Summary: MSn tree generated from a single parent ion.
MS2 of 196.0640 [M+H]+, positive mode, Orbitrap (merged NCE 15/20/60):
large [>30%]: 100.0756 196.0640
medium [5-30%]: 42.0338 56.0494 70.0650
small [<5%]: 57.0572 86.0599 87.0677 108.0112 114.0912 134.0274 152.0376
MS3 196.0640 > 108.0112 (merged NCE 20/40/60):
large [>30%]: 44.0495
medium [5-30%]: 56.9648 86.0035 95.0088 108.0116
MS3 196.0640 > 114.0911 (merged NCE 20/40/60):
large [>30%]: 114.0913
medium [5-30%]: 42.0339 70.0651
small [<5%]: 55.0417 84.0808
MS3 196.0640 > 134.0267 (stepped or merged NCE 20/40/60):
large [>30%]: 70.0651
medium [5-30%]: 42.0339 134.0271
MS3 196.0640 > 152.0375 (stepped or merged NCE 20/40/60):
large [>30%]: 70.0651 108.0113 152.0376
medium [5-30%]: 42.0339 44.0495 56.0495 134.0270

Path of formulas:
C6H14NO4S+ -(C4H8O2)-> C2H6NO2S+
C6H14NO4S+ -(H2O3S)-> C6H12NO+
C6H14NO4S+ -(C2H6O2)-> C4H8NO2S+
C6H14NO4S+ -(C2H4O)-> C4H10NO3S+
Formula	C6H13NO4S
Class	Morpholines
Smiles	C(CN1CCOCC1)S(=O)(=O)O
Name	MES
